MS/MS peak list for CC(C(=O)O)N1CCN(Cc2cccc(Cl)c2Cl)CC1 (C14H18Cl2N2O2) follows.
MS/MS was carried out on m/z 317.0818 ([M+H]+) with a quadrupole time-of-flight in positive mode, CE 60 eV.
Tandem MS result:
83.0605, 9 "C4H7N2+"; 84.0685, 14 "C4H8N2+"; 84.0809, 12 "C5H10N+"; 89.0387, 15 "C7H5+"; 113.1079, 30 "C6H13N2+"; 122.9998, 39 "C7H4Cl+"
158.9768, 100 "C7H5Cl2+"
Ion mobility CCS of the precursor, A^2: 169.3
